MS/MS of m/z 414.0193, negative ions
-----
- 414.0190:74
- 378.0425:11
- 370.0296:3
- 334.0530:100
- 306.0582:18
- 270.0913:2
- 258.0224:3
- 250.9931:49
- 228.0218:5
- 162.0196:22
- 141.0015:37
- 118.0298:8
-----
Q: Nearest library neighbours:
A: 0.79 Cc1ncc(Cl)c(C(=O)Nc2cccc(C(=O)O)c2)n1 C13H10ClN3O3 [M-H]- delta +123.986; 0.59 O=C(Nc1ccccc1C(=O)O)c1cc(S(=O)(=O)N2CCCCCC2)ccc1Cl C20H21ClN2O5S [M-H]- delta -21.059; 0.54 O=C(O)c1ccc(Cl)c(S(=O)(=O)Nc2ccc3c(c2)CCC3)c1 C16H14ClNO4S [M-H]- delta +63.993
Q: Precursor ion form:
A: [M-H]-
Q: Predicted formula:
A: C20H14ClNO5S
Q: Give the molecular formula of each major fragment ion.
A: 378.0425 C20H12NO5S-; 334.0530 C19H12NO3S-; 306.0582 C18H12NO2S-; 250.9931 C12H8ClO2S-; 228.0218 C13H7ClNO-; 162.0196 C8H4NO3-; 141.0015 C6H5O2S-; 118.0298 C7H4NO-
Q: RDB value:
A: 14
Q: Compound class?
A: Benzene and substituted derivatives / Anilides
Q: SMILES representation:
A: O=C(Nc1ccccc1C(=O)O)c1cc(S(=O)(=O)c2ccccc2)ccc1Cl
Q: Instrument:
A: Orbitrap ID-X
Q: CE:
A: NCE 30%
